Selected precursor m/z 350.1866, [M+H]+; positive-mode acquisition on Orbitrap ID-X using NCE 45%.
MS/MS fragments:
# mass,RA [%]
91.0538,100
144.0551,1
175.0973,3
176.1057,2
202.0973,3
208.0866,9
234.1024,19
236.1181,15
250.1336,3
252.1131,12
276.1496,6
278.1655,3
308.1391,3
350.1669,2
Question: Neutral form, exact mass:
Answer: 349.1790
Question: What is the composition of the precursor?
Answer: C21H24N3O2+
Question: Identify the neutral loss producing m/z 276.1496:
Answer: C3H6O2
Question: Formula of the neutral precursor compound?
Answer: C21H23N3O2
Question: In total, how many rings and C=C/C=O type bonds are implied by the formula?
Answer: 12
Question: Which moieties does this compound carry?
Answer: amide, benzene ring, pyrazole
Question: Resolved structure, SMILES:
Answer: Cc1c(NC(=O)C(C)(C)c2ccccc2)c(=O)n(-c2ccccc2)n1C
